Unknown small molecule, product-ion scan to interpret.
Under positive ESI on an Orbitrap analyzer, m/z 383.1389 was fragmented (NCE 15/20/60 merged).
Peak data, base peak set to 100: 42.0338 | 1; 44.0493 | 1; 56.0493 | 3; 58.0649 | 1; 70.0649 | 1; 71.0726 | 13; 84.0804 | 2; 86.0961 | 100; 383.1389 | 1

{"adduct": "[M+H]+", "formula": "C19H19ClN6O", "smiles": "CC(CN(C)C)Oc1nc(Nc2cc3cccc(Cl)c3cn2)cnc1C#N"}
